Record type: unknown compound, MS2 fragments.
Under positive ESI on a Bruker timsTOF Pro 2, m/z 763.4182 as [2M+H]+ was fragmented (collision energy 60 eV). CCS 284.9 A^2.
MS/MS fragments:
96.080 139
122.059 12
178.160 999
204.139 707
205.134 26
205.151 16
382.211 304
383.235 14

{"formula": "C22H27N3O3", "groups": "amide, lactam, benzene ring", "smiles": "c1(C)cc(C(=O)Nc2ccc3c(c2)N(C)C(=O)CO3)c(C)n1C1CCCCC1"}
